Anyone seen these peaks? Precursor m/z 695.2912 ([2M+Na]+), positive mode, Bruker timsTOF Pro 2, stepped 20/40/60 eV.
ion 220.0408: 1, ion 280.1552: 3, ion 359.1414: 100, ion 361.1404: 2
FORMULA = C17H24N2O3S
SMILES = CC(NC(=O)C1CC2CCC1C2)c1ccccc1NS(C)(=O)=O
